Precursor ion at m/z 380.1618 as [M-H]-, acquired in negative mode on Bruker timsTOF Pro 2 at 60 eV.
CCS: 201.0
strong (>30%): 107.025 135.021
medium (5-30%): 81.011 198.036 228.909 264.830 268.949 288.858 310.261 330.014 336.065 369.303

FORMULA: C21H23N3O4
GROUPS: amide, benzene ring, pyridine
SMILES: NC(=O)c1cccc(Oc2ccc(NC(=O)C3(C4CC4)CCOCC3)cn2)c1
